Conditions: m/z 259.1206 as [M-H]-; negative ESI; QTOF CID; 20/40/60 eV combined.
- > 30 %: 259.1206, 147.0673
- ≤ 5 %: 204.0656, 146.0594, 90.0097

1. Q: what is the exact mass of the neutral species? 260.1273
2. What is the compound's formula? C13H16N4O2
3. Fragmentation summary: 204.0656 C9H8N4O2-, 147.0673 C7H7N4-
4. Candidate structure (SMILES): N#Cc1c(C2CC2)n[nH]c1NC(=O)COCC1CC1
